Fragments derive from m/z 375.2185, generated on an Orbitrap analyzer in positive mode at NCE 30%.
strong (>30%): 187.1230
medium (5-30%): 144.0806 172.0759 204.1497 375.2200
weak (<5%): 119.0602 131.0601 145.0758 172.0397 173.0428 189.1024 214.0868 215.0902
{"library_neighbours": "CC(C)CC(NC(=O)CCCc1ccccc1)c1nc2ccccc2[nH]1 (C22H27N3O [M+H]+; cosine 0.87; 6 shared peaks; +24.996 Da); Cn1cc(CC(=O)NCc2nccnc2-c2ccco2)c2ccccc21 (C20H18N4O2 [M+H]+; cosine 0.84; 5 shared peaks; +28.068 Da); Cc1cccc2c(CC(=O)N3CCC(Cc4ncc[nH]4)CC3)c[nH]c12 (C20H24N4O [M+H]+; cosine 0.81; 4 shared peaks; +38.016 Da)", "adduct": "[M+H]+", "candidate_formulas": "C16H32F2O7 (-1.0 ppm), C23H26N4O (+1.5 ppm), C17H33F3O3S (+2.6 ppm); 28 CHNOPSFCl formulas within 5 ppm", "formula": "C23H26N4O", "precursor_ion": "C23H27N4O+", "smiles": "c1cccc2nc(C(CC(C)C)NC(=O)Cc3cn(C)c4ccccc34)[nH]c12"}
